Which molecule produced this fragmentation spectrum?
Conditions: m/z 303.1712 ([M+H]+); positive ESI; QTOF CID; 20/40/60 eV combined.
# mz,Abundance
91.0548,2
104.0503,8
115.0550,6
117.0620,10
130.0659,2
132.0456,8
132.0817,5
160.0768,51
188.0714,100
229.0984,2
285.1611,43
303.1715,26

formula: C17H22N2O3
name: 1-[3-(4-hydroxyazepane-1-carbonyl)phenyl]pyrrolidin-2-one
smiles: O=C(c1cccc(N2CCCC2=O)c1)N1CCCC(O)CC1
